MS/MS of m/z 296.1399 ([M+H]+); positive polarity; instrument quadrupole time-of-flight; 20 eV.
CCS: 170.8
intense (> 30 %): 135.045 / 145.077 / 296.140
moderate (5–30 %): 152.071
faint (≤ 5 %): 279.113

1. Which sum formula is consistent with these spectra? C17H17N3O2
2. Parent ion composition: C17H18N3O2+
3. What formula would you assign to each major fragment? 152.071 C8H10NO2+; 145.077 C9H9N2+; 135.045 C8H7O2+
4. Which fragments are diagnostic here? 135.045 = methylenedioxybenzyl or methoxybenzoyl
5. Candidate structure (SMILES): COc1ccccc1C(=O)NC(C)c1nc2ccccc2[nH]1
6. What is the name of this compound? N-[1-(1H-1,3-benzodiazol-2-yl)ethyl]-2-methoxybenzamide
